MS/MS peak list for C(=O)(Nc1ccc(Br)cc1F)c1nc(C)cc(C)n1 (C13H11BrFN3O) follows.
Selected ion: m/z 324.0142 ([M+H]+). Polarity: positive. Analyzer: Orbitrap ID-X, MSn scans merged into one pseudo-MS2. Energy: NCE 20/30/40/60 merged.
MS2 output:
{"peaks": [[42.034, 25], [53.039, 4], [66.034, 10], [67.029, 13], [67.042, 7], [80.049, 3], [82.065, 36], [107.060, 11], [108.044, 2], [109.076, 15], [125.071, 100], [141.070, 7], [306.004, 21], [324.014, 52]]}
